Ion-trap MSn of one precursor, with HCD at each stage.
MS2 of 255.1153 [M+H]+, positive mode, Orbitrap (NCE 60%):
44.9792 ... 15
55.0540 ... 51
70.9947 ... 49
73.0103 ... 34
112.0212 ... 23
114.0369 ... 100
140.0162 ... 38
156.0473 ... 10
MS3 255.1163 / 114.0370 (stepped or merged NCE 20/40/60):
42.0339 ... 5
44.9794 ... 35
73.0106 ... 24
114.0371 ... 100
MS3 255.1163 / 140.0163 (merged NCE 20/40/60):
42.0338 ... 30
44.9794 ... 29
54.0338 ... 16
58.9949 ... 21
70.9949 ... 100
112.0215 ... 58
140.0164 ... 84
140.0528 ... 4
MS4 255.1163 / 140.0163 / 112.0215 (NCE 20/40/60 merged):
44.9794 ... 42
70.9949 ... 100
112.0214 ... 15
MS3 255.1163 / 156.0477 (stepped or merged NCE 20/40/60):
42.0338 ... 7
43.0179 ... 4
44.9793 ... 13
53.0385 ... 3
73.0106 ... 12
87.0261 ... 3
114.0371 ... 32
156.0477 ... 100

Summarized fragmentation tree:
C12H19N2O2S+, minus C7H11NO2 gives C5H8NS+
C12H19N2O2S+, minus C6H13NO gives C6H6NOS+, minus CO gives C5H6NS+
{"formula": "C12H18N2O2S", "smiles": "Cc1nc(C)c(C(=O)N(CCO)C2CCC2)s1"}
